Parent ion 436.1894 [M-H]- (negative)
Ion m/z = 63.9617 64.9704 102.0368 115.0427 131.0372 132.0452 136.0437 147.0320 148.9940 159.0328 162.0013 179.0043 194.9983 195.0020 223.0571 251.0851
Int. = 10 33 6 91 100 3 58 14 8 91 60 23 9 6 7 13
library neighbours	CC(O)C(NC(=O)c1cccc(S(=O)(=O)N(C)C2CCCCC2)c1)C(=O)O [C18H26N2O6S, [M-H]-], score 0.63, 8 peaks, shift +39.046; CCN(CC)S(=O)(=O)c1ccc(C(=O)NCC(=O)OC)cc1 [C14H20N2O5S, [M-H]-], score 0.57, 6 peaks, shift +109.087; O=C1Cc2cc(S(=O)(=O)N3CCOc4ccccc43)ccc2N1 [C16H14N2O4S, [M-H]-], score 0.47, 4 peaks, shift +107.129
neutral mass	437.1984
candidate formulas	C21H31N3O5S (-4.0 ppm), C19H25F2N7O3 (-4.6 ppm), C12H32ClN7O8 (-7.8 ppm), C19H31Cl2F2N5 (+9.6 ppm); 140 CHNOPSFCl formulas within 10 ppm
formula	C21H31N3O5S
smiles	O=S(=O)(c1cccc(C(=O)NCC(=O)N2CCCC3COCCC32)c1)N(CC)CC
instrument	Bruker timsTOF Pro 2
collision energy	60 eV
ccs	202.4
